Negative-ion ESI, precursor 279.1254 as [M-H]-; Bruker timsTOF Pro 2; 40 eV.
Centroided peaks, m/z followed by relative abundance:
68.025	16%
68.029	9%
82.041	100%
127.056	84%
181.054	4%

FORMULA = C16H16N4O
SMILES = CC(NC(=O)Cn1cncn1)c1ccc2ccccc2c1
